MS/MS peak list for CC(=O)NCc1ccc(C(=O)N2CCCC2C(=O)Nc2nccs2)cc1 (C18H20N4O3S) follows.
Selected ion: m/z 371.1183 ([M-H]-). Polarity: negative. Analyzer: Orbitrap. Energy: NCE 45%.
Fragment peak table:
peak_mz | 57.975 | 71.991 | 97.994 | 99.002 | 186.092 | 196.055 | 313.131 | 371.118
Rel. Int. | 5.9 | 6.5 | 8.7 | 100.0 | 6.3 | 16.9 | 51.7 | 11.1
